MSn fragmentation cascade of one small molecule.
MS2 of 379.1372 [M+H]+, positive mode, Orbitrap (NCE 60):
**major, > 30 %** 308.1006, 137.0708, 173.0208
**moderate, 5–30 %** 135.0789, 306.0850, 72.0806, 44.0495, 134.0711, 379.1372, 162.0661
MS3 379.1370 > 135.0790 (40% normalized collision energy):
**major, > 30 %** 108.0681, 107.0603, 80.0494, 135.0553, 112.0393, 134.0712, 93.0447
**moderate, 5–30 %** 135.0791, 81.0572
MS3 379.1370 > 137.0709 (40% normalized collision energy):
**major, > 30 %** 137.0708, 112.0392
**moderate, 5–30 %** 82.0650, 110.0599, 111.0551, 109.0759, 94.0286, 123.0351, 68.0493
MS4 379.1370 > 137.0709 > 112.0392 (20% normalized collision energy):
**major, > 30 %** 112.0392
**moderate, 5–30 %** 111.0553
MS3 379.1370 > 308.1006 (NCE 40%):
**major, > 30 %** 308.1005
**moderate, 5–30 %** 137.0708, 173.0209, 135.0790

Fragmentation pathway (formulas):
C18H18F3N4O2+ -(C11H9F3NO2)-> C7H9N3+
C18H18F3N4O2+ -(C3H5NO)-> C15H13F3N3O+
formula	C18H17F3N4O2
smiles	CCN1CCN(c2ccc(NC(=O)c3ccc(C(F)(F)F)cc3)cn2)C1=O
